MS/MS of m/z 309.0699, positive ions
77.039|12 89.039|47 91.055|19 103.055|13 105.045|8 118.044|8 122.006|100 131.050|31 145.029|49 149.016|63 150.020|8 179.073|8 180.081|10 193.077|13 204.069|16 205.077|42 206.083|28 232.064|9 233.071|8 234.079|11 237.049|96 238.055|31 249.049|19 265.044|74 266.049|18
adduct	[M+H]+
neutral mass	308.0619
formula	C17H12N2O2S
smiles	c1cccc(C=c2sc3nc4ccccc4n3c2=O)c1OC
name	4-[(2-methoxyphenyl)methylidene]-5-thia-2,7-diazatricyclo[6.4.0.0,2,6]dodeca-1(12),6,8,10-tetraen-3-one
instrument	Bruker timsTOF Pro 2
collision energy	60 eV
ccs	166.6
